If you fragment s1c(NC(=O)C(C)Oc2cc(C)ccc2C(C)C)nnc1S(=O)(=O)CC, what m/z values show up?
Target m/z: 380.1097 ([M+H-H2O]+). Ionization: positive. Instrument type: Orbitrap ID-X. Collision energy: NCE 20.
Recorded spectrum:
m/e | 44.049 | 91.054 | 92.057 | 336.069 | 337.064 | 380.107
I(rel) | 6 | 29 | 4 | 5 | 73 | 100
